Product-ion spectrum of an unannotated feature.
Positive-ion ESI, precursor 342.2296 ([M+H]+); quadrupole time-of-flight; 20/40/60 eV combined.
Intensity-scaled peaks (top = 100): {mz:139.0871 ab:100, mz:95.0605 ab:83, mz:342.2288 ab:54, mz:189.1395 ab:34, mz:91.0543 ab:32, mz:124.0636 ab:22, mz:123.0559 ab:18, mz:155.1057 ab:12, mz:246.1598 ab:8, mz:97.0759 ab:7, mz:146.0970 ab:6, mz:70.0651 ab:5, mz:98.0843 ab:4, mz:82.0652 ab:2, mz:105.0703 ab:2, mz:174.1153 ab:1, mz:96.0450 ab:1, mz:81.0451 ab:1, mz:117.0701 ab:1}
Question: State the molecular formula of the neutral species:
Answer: C19H27N5O
Question: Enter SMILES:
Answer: CN(Cc1cnn(C)c1)C(=O)CN1CCN(Cc2ccccc2)CC1
